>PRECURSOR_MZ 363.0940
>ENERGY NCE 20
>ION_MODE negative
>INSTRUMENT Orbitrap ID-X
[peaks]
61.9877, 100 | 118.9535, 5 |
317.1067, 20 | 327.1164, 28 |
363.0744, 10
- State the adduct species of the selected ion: [M+Cl]-
- What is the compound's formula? C18H20N2O2S
- Label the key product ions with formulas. 327.1164 C18H19N2O2S-
- Which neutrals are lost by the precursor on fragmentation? ClH (hydrogen chloride) to 327.1164
- Putative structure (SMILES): CC1CCN(C(=O)c2cccc(NC(=O)c3cccs3)c2)CC1
